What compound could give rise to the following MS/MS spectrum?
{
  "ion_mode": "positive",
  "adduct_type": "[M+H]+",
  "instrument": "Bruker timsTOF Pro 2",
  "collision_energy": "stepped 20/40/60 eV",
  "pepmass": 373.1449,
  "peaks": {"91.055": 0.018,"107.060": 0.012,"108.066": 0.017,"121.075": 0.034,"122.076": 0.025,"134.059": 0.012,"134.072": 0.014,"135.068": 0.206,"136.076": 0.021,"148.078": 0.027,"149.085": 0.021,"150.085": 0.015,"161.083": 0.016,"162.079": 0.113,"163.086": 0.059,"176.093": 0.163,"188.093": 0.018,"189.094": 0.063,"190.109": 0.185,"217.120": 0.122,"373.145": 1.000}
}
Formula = C17H20N6O2S
Smiles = Cc1cccc(S(=O)(=O)N2CCN(c3ccc4nnc(C)n4n3)CC2)c1
Name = 1-{3-methyl-[1,2,4]triazolo[4,3-b]pyridazin-6-yl}-4-(3-methylbenzenesulfonyl)piperazine
